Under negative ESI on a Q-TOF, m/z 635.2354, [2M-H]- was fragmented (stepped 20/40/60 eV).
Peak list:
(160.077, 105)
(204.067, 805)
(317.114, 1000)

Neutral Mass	318.1216
Formula	C16H18N2O5
Precursor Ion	C32H35N4O10-
Smiles	O=C(O)C1COCCN1C(=O)c1cccc(N2CCCC2=O)c1
